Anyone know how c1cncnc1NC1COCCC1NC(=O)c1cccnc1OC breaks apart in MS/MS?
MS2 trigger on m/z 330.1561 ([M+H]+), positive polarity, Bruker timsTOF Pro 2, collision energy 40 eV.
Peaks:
(78.034,59) [C5H4N+]
(83.049,86) [C5H7O+]
(96.056,154) [C4H6N3+]
(108.056,89) [C5H6N3+]
(136.040,1000) [C7H6NO2+]
(148.088,52) [C8H10N3+]
(150.067,59) [C7H8N3O+]
(178.099,146) [C9H12N3O+]
Ion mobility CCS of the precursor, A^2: 180.9
